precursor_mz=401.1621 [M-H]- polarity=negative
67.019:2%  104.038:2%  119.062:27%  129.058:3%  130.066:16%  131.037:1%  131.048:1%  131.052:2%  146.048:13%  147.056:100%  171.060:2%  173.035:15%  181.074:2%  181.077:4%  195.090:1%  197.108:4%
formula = C23H22N4O3
fragments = 197.108 C13H13N2-, 181.077 C12H9N2-, 173.035 C9H5N2O2-, 147.056 C8H7N2O-, 146.048 C8H6N2O-, 130.066 C9H8N-, 119.062 C7H7N2-
smiles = Cc1ccccc1-n1nccc1C1OCCC1C(=O)Nc1ccc2c(c1)CC(=O)N2
instrument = Bruker timsTOF Pro 2
collision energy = 60 eV
ccs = 198.5
